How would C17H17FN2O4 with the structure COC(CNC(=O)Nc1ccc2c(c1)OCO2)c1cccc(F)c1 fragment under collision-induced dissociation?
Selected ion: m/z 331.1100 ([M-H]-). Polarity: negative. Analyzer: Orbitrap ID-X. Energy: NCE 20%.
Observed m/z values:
# Ion m/z | Relative | assignment
41.998 | 48 | CNO-
136.040 | 100 | C7H6NO2-
136.056 | 90 | C8H7FN-
179.045 | 5 | C8H7N2O3-
331.108 | 4 | C17H16FN2O4-
